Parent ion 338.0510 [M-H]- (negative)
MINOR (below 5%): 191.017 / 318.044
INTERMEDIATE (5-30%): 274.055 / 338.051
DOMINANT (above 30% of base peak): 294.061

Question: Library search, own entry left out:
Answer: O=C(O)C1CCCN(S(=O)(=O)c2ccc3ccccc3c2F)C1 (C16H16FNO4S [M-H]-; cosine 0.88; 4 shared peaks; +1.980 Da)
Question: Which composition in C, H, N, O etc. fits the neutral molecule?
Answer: C15H14FNO5S
Question: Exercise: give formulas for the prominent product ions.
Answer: 294.061 C14H13FNO3S-
Question: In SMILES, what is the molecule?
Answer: O=S(=O)(c1ccc2ccccc2c1F)N1CCOC(C(=O)O)C1
Question: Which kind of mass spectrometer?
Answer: Bruker timsTOF Pro 2
Question: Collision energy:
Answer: 20 eV
Question: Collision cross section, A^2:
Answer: 171.2
